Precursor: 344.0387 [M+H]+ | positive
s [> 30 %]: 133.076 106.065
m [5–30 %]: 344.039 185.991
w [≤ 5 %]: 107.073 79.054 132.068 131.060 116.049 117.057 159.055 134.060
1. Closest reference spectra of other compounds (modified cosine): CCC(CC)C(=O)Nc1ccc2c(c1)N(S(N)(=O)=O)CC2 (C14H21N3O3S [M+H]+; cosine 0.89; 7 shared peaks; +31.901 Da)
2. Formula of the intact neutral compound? C16H14BrN3O
3. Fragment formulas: 185.991 C7H9BrN+, 133.076 C8H9N2+, 106.065 C7H8N+
4. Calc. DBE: 11
5. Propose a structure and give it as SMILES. Cc1cc(Br)ccc1NC(=O)Nc1c[nH]c2ccccc12
6. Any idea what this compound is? 1-(4-bromo-2-methylphenyl)-3-(1H-indol-3-yl)urea
7. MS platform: Orbitrap ID-X
8. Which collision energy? stepped or merged NCE 20/30/60
